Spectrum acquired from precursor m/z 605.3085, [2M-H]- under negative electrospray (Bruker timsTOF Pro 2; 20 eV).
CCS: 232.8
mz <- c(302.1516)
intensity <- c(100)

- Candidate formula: C16H21N3O3
- Annotate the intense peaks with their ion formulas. 302.1516 C16H20N3O3-
